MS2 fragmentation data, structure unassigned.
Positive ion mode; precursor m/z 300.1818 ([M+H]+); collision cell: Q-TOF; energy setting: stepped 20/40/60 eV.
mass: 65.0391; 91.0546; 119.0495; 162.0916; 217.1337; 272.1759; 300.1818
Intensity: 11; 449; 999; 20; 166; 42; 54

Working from [M+H]+: M = 300.1818 - 1.0073 = 299.1745 Da.
Accurate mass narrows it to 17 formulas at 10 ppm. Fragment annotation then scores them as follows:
C16H21N5O -0.3 ppm, 100%
C8H23ClFN9 -1.3 ppm, 63%
C13H22FN5O2 -4.1 ppm, 90%
C14H26N3O2P -5.8 ppm, 90%
C16H26FNOS +8.7 ppm, 88%
The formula C16H21N5O best accounts for the observed fragments, at -0.3 ppm and RDBE 9.
Top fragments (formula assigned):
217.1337 C13H17N2O+, loss of C3H5N3
119.0495 C8H7O+, loss of C8H15N5
91.0546 C7H7+, loss of C9H15N5O
Possible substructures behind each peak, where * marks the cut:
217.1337 *CN1CCN(C(=O)c2ccc(C)cc2)CC1
119.0495 *C(=O)c1ccc(C)cc1
91.0546 *c1ccc(C)cc1
Compound: Cc1ccc(C(=O)N2CCN(Cc3cnnn3C)CC2)cc1; Formula: C16H21N5O
